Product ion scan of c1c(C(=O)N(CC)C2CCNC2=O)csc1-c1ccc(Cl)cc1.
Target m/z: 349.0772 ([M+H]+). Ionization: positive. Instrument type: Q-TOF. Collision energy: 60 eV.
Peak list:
114.047 2
149.016 100
158.019 14 C10H6S+
192.988 5 C10H6ClS+
220.983 9 C11H6ClOS+
